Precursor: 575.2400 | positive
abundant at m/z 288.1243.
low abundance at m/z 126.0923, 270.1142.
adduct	[2M+H]+
formula	C16H17NO4
precursor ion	C32H35N2O8+
fragments	288.1243 C16H18NO4+, 270.1142 C16H16NO3+, 126.0923 C7H12NO+
rdbe	9
smiles	CC(CN(C(=O)c1coc2ccccc12)C1CC1)C(=O)O
name	3-[1-(1-benzofuran-3-yl)-N-cyclopropylformamido]-2-methylpropanoic acid
instrument	Bruker timsTOF Pro 2
collision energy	20 eV
ccs	223.1
